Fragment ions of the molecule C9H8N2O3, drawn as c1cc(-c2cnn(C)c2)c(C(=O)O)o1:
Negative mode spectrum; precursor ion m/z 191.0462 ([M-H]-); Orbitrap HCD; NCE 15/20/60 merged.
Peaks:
+++ [30-100%]: 147.056 [C8H7N2O-] 120.045
++ [5-30%]: 191.046 [C9H7N2O3-] 117.034 105.022 44.998 [CHO2-] 41.003
+ [0-5%]: 121.040 106.017
